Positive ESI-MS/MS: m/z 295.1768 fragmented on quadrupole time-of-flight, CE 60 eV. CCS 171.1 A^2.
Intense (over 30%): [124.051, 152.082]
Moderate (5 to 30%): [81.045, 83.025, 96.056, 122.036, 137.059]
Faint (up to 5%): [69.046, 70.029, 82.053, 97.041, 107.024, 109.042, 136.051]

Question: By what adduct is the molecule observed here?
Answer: [M+H]+
Question: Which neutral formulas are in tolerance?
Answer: C14H22N4O3 (+1.1 ppm), C11H23FN4O4 (-2.8 ppm), C13H27ClN2O3 (-5.1 ppm), C14H25ClF2N2 (+7.1 ppm), C12H19FN8 (-7.3 ppm); 13 CHNOPSFCl formulas within 10 ppm
Question: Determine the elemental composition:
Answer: C14H22N4O3
Question: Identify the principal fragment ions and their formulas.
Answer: 152.082 C7H10N3O+; 124.051 C5H6N3O+; 96.056 C4H6N3+
Question: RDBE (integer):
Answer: 6
Question: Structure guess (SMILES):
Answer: CCc1cc(NC(=O)N2CCOC3(CCOC3)C2)n(C)n1
